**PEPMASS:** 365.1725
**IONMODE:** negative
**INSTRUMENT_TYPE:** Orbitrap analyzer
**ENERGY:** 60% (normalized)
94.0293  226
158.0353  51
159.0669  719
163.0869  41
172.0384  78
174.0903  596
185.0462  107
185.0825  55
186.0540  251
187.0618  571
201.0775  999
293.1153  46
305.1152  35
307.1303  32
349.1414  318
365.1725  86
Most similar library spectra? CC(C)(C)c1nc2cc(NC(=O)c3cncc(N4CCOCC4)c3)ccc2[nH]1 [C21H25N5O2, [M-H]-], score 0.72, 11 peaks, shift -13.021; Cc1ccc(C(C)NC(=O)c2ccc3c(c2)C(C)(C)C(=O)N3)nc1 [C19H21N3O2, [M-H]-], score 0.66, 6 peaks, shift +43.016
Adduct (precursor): [M-H]-
Which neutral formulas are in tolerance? C19H22N6O2 (-1.8 ppm), C14H22F4N6O (+1.8 ppm), C16H31O7P (-2.6 ppm), C16H31FN2O2S2 (-3.6 ppm), C13H27ClN6O4 (+4.2 ppm); 33 CHNOPSFCl formulas within 5 ppm
Anyone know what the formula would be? C19H22N6O2
Fragment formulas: 201.0775 C10H9N4O-; 174.0903 C9H10N4-; 159.0669 C8H7N4-
Structure, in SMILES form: CN(C)c1nc2ccc(NC(=O)c3cncc(N4CCOCC4)c3)cc2[nH]1
